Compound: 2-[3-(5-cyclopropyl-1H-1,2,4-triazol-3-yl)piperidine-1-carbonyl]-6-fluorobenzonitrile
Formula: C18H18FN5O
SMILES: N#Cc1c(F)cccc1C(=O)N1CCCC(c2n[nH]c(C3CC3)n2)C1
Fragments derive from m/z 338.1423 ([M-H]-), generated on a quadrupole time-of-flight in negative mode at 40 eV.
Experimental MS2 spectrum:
{"peaks": [[120.0252,1000,"C7H3FN-"],[121.0638,116],[122.0717,147,"C6H8N3-"],[134.0718,154,"C7H8N3-"],[137.0828,105],[148.0874,74,"C8H10N3-"],[160.0880,100,"C9H10N3-"],[161.0841,88],[162.1033,73,"C9H12N3-"],[174.1033,94,"C10H12N3-"],[189.1147,452,"C10H13N4-"],[217.1097,376,"C11H13N4O-"],[283.1370,145,"C16H16FN4-"],[310.1472,88,"C17H17FN5-"],[321.1169,227,"C18H14FN4O-"],[338.1443,426,"C18H17FN5O-"]]}
